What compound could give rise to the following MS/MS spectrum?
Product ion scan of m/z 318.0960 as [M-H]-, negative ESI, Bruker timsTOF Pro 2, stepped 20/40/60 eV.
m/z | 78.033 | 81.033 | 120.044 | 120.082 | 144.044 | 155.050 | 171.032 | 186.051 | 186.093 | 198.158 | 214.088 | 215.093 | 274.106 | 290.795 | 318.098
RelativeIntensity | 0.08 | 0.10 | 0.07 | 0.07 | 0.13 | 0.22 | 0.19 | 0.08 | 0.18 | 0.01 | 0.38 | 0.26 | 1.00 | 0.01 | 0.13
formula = C14H16F3NO4
groups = carboxylic acid; amide; pyrrolidine; furan; trifluoromethyl
smiles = CC(C)c1ccoc1C(=O)N1CCC(C(=O)O)(C(F)(F)F)C1
